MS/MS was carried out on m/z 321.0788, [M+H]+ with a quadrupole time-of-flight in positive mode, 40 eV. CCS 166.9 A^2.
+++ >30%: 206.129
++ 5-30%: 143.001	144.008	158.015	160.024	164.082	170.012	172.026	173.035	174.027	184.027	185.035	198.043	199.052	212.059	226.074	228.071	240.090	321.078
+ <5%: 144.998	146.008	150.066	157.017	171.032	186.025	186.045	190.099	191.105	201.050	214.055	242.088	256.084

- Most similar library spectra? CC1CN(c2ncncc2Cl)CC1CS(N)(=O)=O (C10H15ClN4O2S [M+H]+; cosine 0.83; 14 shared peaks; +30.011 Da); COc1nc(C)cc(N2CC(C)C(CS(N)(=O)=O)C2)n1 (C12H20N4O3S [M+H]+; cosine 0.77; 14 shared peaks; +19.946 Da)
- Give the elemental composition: C11H17ClN4O3S
- Precursor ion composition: C11H18ClN4O3S+
- Product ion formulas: 226.074 C10H13ClN3O+, 206.129 C11H16N3O+, 172.026 C6H7ClN3O+
- What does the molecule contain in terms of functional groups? methoxy; sulfonamide; pyrrolidine; pyrimidine; aryl chloride
- Structure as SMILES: COc1ncc(Cl)c(N2CC(C)C(CS(N)(=O)=O)C2)n1
- Structure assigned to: rac-[(3R,4R)-1-(5-chloro-2-methoxypyrimidin-4-yl)-4-methylpyrrolidin-3-yl]methanesulfonamide
